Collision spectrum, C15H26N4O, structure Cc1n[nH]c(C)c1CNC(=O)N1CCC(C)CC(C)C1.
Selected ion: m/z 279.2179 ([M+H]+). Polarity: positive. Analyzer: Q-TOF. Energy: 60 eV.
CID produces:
68.0501 [4]
79.0542 [5]
80.0497 [3]
82.0655 [9]
95.0611 [3]
97.0764 [25]
109.0763 [100]
152.0824 [13]
